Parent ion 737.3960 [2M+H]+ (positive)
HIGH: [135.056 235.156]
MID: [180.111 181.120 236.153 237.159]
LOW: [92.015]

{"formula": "C19H24N6O2", "smiles": "Cc1ccc(NC(=O)N2CCOC(c3ccnc(N4CCCC4)n3)C2)cn1", "instrument": "Bruker timsTOF Pro 2", "collision_energy": "60 eV"}
